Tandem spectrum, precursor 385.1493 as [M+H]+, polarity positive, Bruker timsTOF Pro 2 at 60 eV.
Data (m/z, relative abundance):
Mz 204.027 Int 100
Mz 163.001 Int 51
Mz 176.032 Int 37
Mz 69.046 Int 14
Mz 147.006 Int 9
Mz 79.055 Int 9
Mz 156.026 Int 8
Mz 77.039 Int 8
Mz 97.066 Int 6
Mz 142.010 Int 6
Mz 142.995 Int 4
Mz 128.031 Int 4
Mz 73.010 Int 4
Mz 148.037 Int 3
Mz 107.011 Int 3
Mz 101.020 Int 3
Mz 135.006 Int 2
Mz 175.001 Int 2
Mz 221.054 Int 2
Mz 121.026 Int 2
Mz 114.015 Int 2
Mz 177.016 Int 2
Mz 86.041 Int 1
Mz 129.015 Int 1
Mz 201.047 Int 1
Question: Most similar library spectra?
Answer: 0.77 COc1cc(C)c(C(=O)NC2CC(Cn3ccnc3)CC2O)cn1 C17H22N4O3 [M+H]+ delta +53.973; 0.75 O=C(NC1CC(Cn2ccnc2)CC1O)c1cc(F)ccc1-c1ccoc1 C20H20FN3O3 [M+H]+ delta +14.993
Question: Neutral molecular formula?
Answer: C17H19F3N4O3
Question: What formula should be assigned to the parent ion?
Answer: C17H20F3N4O3+
Question: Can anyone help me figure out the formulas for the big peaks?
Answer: 204.027 C8H5F3NO2+; 176.032 C7H5F3NO+; 156.026 C7H4F2NO+; 147.006 C6H2F3O+; 142.010 C6H2F2NO+; 128.031 C6H4F2N+; 97.066 C6H9O+; 69.046 C3H5N2+
Question: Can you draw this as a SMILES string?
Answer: COc1ncc(C(=O)NC2CC(Cn3ccnc3)CC2O)cc1C(F)(F)F
